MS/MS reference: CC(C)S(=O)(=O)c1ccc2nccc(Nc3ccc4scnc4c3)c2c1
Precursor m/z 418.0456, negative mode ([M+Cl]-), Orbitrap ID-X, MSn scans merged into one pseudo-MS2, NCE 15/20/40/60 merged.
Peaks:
mz,intensity
57.9755,3
274.0433,12
275.0512,37
276.0590,6
279.0464,3
382.0671,100
